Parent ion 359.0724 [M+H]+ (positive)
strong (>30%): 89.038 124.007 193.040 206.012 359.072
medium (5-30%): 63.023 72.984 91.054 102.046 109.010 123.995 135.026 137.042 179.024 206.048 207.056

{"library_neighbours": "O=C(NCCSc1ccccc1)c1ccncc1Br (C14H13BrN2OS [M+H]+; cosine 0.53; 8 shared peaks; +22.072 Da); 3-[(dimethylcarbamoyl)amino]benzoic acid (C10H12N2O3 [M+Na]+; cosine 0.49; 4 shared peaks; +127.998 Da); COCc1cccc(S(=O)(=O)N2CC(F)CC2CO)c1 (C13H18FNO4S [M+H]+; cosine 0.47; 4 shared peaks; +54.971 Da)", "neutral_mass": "358.0655", "formula": "C17H15ClN4OS", "fragments": "206.012 C9H5ClN3O+, 135.026 C8H7S+, 123.995 C6H3ClN+", "smiles": "O=C(NCCSc1ccccc1)c1cc(-n2cnnc2)ccc1Cl", "instrument": "Orbitrap ID-X, MSn scans merged into one pseudo-MS2", "collision_energy": "merged NCE 20/40/45/60"}
